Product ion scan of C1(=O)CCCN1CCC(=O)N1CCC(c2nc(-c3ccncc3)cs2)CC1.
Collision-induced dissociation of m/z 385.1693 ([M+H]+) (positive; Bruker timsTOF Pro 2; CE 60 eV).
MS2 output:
mass/charge | 69.034 | 70.066 | 86.060 | 98.061 | 140.071 | 163.034 | 229.080 | 246.106
Abundance | 4 | 17 | 3 | 100 | 3 | 3 | 4 | 7
label | C4H5O+ | C4H8N+ | C4H8NO+ | C5H8NO+ | C7H10NO2+ | C8H7N2S+ | C13H13N2S+ | C13H16N3S+
